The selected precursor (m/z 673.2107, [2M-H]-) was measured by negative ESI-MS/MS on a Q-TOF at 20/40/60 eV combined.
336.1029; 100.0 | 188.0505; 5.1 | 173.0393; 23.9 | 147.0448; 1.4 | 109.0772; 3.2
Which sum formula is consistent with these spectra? C15H19N3O4S. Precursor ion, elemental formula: C30H37N6O8S2-. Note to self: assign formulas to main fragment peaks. 173.0393 C6H9N2O2S-; 109.0772 C6H9N2-. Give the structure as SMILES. CC(C)n1cc(S(=O)(=O)NC(Cc2ccccc2)C(=O)O)cn1.
